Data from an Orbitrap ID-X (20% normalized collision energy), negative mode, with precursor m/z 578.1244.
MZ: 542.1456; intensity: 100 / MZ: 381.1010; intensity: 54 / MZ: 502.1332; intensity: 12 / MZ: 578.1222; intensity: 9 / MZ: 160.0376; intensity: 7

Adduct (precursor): [M+Cl]-. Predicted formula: C26H24F3N5O3S. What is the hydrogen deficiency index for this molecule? 16. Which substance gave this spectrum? PTUPB. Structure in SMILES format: c1cc(-n2nc(CCCNC(=O)Nc3ccc(C(F)(F)F)cc3)cc2-c2ccccc2)ccc1S(N)(=O)=O.
